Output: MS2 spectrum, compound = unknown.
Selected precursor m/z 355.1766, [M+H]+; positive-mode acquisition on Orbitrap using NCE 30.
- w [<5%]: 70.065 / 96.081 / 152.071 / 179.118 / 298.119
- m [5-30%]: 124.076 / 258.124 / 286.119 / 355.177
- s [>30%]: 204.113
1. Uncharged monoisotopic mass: 354.1692
2. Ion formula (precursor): C19H23N4O3+
3. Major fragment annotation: 286.119 C15H16N3O3+; 258.124 C14H16N3O2+; 204.113 C11H14N3O+; 124.076 C7H10NO+; 70.065 C4H8N+
4. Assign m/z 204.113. C11H14N3O+
5. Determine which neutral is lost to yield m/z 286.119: C4H7N
6. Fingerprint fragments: 70.065 = pyrrolinium (proline/pyrrolidine immonium)
7. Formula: C19H22N4O3
8. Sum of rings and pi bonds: 11
9. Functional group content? lactam, pyridine
10. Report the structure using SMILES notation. c1c2c([nH]c(=O)c1-c1noc(C3CC(=O)N(C4CC4)C3)n1)C(C)CCC2
